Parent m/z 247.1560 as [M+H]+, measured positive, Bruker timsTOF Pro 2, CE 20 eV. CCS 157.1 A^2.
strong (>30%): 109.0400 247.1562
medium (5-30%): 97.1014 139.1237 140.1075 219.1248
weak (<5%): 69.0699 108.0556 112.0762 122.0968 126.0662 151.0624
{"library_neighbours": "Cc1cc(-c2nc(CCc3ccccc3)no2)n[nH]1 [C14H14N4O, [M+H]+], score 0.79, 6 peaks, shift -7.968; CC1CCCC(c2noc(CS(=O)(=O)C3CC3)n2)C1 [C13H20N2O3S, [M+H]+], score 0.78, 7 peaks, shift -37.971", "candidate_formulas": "C13H18N4O (+2.7 ppm), C13H26S2 (+4.6 ppm), C8H18F4N4 (+8.0 ppm); 7 CHNOPSFCl formulas within 10 ppm", "formula": "C13H18N4O", "precursor_ion": "C13H19N4O+", "smiles": "C(C)C1(c2noc(-c3cc(C)[nH]n3)n2)CCCC1", "name": "3-(1-ethylcyclopentyl)-5-(5-methyl-1H-pyrazol-3-yl)-1,2,4-oxadiazole"}
